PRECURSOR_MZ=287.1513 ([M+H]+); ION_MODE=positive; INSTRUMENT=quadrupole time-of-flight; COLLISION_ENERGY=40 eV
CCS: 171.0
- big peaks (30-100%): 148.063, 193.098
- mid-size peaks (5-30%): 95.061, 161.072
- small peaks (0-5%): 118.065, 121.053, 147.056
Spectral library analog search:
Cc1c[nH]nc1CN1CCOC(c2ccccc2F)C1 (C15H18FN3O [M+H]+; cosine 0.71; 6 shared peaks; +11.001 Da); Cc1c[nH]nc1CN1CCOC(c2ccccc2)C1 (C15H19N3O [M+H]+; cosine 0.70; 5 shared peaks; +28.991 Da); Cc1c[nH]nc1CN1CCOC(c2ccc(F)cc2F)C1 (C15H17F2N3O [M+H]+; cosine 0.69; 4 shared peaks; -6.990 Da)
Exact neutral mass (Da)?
286.1430
Formula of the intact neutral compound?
C15H18N4O2
From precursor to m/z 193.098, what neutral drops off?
C5H6N2
What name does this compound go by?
5-(2-methoxyethyl)-N-[(3-methyl-1H-pyrazol-4-yl)methyl]-1,3-benzoxazol-2-amine
Structure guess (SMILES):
c1[nH]nc(C)c1CNc1nc2cc(CCOC)ccc2o1
